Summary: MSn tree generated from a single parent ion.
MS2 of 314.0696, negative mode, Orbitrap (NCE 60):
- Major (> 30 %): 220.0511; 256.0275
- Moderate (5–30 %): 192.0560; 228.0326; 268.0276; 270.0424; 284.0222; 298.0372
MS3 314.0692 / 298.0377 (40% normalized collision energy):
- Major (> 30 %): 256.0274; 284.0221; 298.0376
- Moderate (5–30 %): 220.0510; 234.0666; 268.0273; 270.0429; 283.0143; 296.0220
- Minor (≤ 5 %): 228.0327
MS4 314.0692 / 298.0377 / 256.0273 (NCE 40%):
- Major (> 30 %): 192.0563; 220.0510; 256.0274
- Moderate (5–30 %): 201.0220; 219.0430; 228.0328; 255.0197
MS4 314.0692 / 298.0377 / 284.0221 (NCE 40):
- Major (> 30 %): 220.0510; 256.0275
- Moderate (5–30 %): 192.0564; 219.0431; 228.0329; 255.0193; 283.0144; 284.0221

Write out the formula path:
C16H13ClN3O2-, minus CH4 gives C15H9ClN3O2-, minus C2H2O gives C13H7ClN3O-
C16H13ClN3O2-, minus CH4 gives C15H9ClN3O2-, minus CH2 gives C14H7ClN3O2-
1. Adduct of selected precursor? [M-H]-
2. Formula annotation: C16H14ClN3O2
3. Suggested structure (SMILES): COc1cc2ncnc(Nc3cccc(Cl)c3)c2cc1OC
4. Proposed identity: Tyrphostin
